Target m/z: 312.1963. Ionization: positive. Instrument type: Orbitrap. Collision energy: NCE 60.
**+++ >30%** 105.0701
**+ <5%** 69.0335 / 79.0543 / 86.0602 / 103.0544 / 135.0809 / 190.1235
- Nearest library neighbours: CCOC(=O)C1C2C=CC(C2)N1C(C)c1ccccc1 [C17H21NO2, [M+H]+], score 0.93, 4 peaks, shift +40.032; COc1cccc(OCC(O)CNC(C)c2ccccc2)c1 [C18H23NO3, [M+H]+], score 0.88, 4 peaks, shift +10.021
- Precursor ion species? [M+H]+
- Provide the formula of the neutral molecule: C20H25NO2
- Product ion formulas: 190.1235 C12H16NO+; 105.0701 C8H9+; 79.0543 C6H7+
- Annotated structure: Cc1ccc(OCCCC(=O)NCCc2ccccc2)c(C)c1
